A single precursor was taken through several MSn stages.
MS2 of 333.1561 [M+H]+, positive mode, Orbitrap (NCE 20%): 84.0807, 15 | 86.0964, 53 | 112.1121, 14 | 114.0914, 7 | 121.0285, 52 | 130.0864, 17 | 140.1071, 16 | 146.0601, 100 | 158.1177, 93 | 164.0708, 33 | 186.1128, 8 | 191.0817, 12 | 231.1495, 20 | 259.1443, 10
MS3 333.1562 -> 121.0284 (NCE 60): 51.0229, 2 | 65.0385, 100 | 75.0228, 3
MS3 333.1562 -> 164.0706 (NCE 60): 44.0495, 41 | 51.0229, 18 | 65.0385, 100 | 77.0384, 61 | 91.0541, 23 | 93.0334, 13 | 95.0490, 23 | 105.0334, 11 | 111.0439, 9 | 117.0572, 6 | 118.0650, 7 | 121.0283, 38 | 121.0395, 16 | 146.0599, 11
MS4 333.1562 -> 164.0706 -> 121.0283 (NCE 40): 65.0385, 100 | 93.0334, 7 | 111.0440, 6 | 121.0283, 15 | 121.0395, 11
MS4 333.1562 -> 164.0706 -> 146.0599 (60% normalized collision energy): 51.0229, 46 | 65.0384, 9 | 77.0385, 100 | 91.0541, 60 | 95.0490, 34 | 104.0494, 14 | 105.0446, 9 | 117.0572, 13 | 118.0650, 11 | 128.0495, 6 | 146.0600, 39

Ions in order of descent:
C16H21N4O4+ -(C9H16N4O2)-> C7H5O2+
{"formula": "C16H20N4O4", "smiles": "CC(CC)C(NC(=O)C(C)n1nnc2ccccc2c1=O)C(=O)O", "name": "EiM07-17605"}
